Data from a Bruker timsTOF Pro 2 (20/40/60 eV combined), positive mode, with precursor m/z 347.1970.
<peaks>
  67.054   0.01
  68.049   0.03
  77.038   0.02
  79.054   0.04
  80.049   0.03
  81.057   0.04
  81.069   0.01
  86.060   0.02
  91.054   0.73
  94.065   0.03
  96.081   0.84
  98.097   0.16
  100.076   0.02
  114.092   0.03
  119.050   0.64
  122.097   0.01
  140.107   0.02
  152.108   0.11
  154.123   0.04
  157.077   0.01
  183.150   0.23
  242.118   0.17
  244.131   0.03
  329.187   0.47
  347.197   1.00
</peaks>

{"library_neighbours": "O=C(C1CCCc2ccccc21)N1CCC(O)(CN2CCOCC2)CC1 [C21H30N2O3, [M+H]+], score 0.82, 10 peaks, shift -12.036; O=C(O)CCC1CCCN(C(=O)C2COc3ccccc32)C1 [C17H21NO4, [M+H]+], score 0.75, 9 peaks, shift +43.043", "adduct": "[M+H]+", "neutral_mass": "346.1893", "candidate_formulas": "C19H26N2O4 (+1.3 ppm), C16H27FN2O5 (-2.0 ppm), C10H25F3N8S (+6.4 ppm); 39 CHNOPSFCl formulas within 10 ppm", "formula": "C19H26N2O4", "diagnostic_ions": "91.054 = benzyl/tropylium", "smiles": "O=C(C1COc2ccccc21)N1CCC(O)(CN2CCOCC2)CC1"}
